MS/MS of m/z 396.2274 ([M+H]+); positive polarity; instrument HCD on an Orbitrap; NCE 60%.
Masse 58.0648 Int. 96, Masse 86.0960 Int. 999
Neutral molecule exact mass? 395.2209. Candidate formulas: C20H33ClF3NO (-0.4 ppm), C18H38ClN3S2 (+1.4 ppm), C23H29N3O3 (-1.9 ppm), C16H26FN9O2 (+2.0 ppm), C21H28F3N3O (+4.2 ppm); 28 CHNOPSFCl formulas within 5 ppm. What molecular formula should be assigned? C23H29N3O3. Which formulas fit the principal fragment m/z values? 86.0960 C5H12N+, 58.0648 C3H8N+. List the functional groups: amide; tertiary amine; carbamate; benzene ring. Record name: CINPA1. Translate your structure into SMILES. C(C)N(CC)CC(=O)N1c2ccccc2CCc2ccc(NC(=O)OCC)cc21.
